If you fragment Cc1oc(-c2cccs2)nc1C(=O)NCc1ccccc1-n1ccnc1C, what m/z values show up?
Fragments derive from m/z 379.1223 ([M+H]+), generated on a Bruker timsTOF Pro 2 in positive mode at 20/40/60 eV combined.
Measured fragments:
TALL | 379.124 [C20H19N4O2S+] 130.066
MEDIUM | 103.055 122.007 [C6H4NS+] 157.077 [C10H9N2+] 192.012 [C9H6NO2S+] 171.092 [C11H11N2+] 214.098 [C12H12N3O+]
SHORT | 164.017 [C8H6NOS+] 150.001 [C7H4NOS+] 77.040 [C6H5+] 104.053
Collision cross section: 191.7
